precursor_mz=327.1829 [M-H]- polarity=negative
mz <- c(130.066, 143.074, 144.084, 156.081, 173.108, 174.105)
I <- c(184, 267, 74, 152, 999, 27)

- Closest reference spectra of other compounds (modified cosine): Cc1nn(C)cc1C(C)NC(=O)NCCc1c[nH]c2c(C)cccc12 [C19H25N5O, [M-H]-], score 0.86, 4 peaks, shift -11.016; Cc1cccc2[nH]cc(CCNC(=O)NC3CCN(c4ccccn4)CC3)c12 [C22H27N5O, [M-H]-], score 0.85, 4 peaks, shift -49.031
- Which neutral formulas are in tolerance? C18H24N4O2 (+0.8 ppm), C18H29FO2S (+9.0 ppm), C10H25FN6O5 (+9.5 ppm); 30 CHNOPSFCl formulas within 10 ppm
- what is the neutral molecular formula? C18H24N4O2
- Annotation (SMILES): Cc1cccc2c(CCNC(=O)NC3CCC(=O)N(C)C3)c[nH]c12
- Which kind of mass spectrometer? Bruker timsTOF Pro 2
- Collision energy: 60 eV
- Collision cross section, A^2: 174.1
